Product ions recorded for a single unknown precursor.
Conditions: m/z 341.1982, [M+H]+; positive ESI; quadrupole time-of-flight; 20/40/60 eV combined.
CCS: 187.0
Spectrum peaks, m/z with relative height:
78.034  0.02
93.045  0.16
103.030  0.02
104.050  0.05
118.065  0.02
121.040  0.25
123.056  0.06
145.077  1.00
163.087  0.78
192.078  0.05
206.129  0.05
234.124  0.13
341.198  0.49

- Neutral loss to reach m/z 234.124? C7H9N
- Deduce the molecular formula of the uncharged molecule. C19H24N4O2
- Total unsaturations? 10
- Translate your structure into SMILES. Cc1ccc(NC(=O)CN(C)C(=O)c2cccnc2NC(C)C)cc1
